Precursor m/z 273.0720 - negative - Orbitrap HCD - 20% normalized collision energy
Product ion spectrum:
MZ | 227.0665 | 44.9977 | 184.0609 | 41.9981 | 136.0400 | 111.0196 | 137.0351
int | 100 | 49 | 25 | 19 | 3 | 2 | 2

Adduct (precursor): [M+HCOO]-
Identify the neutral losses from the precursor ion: CH2O2 (formic acid from the adduct) to 227.0665
Formula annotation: C9H12N2O5
Identify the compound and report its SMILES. O=c1ccn(C2CC(O)C(CO)O2)c(=O)[nH]1
Identify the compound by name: 2'-DEOXYURIDINE
What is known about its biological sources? Homo sapiens, Escherichia coli
